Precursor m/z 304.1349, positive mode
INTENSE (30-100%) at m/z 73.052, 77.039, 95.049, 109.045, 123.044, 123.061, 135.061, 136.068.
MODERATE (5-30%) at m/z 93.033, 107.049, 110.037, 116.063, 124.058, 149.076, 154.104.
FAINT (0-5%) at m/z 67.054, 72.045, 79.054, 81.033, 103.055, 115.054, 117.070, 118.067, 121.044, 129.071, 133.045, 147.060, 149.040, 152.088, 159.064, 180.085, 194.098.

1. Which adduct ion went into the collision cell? [M+H]+
2. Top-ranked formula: C17H18FNO3
3. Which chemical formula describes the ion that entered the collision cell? C17H19FNO3+
4. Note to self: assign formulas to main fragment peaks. 135.061 C9H8F+, 109.045 C7H6F+, 95.049 C6H7O+
5. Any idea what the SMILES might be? O=C(COc1ccccc1O)NCCCc1cccc(F)c1
6. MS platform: Bruker timsTOF Pro 2
7. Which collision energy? 40 eV
8. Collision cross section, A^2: 166.3
